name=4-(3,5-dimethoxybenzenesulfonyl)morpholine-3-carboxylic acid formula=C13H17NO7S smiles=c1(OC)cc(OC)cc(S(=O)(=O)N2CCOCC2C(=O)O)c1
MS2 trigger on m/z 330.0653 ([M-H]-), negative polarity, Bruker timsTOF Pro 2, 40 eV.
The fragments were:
M/Z	int	ion
122.0369	49	C7H6O2-
136.0528	27	C8H8O2-
137.0607	100	C8H9O2-
138.0320	53
151.0772	13
153.0555	76
201.0228	99	C8H9O4S-
201.9933	17
212.0023	43	C8H6NO4S-
217.0174	13
226.0172	6	C9H8NO4S-
242.0488	84	C10H12NO4S-
Collision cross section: 237.3
